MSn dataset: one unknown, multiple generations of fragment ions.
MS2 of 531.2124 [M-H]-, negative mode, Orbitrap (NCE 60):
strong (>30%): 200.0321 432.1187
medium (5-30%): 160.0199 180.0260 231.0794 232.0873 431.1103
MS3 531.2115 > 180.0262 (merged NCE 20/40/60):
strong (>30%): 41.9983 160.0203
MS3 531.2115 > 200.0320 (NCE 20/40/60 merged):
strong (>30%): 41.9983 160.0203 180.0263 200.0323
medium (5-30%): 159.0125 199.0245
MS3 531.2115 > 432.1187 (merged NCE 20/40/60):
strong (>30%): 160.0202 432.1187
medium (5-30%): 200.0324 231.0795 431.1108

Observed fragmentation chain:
C29H26F3N6O- -(C20H22FN5)-> C9H4F2NO-
{"formula": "C29H27F3N6O", "smiles": "Cc1ccc(C(=O)Nc2ccc(CN3CCN(C)CC3)c(C(F)(F)F)c2)cc1C#Cc1cnc2ccnn2c1"}
